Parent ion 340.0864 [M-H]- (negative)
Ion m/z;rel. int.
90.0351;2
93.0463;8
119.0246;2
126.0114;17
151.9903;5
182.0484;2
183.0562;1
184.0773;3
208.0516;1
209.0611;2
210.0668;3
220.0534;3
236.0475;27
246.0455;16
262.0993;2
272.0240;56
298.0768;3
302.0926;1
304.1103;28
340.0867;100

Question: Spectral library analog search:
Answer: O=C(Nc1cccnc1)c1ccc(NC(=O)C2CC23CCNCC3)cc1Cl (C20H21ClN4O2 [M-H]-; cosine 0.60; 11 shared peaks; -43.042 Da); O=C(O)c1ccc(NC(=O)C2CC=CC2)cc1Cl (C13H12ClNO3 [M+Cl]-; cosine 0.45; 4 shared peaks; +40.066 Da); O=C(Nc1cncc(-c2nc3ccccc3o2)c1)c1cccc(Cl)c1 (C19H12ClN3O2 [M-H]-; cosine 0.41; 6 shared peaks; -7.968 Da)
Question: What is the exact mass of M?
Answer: 341.0931
Question: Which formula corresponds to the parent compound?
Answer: C18H16ClN3O2
Question: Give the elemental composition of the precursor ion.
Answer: C18H15ClN3O2-
Question: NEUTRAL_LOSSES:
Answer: ClH (hydrogen chloride) to 304.1103
Question: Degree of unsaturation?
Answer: 12
Question: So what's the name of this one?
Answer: 2-chloro-4-(hex-5-ynamido)-N-(pyridin-3-yl)benzamide
Question: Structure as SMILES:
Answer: C#CCCCC(=O)Nc1ccc(C(=O)Nc2cccnc2)c(Cl)c1
Question: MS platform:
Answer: Bruker timsTOF Pro 2
Question: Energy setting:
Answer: stepped 20/40/60 eV
Question: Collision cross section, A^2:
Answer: 186.9
